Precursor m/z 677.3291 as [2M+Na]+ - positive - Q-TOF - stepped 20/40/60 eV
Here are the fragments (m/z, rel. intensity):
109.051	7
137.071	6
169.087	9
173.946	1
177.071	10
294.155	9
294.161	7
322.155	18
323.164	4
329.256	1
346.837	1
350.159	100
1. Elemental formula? C17H21N5O2
2. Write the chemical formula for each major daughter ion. 350.159 C17H21N5NaO2+, 109.051 C4H5N4+
3. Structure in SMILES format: CN(C)C(=O)Cn1cc(C(=O)NCC2(c3ccccc3)CC2)nn1
